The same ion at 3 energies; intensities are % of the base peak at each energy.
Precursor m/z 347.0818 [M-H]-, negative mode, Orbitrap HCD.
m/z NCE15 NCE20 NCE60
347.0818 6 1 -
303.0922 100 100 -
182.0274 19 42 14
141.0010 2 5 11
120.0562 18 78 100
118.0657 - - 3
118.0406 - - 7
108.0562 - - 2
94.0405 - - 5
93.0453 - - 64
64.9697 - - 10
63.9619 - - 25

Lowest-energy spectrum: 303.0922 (C14H15N4O2S-) on top. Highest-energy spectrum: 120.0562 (C6H6N3-) on top.
fragments	303.0922 C14H15N4O2S-; 182.0274 C8H8NO2S-; 141.0010 C6H5O2S-; 120.0562 C6H6N3-; 93.0453 C5H5N2-; 63.9619 O2S-
formula	C15H16N4O4S
smiles	O=C(O)c1ccccc1S(=O)(=O)N1CCN(c2cnccn2)CC1
